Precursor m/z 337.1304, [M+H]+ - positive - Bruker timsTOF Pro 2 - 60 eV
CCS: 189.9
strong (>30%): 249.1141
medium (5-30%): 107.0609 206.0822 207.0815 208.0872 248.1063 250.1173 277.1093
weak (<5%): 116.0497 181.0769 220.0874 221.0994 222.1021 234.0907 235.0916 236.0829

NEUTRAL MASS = 336.1222
CANDIDATE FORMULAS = C18H16N4O3 (+2.6 ppm), C11H24F3N2O2PS (-5.0 ppm), C17H20O7 (+6.6 ppm); 66 CHNOPSFCl formulas within 10 ppm
FORMULA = C18H16N4O3
RDBE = 13
SMILES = Cn1cc(-c2ccnc(C=Cc3cccc(OCC(=O)O)c3)n2)cn1
NAME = 2-(3-{2-[4-(1-methyl-1H-pyrazol-4-yl)pyrimidin-2-yl]ethenyl}phenoxy)acetic acid
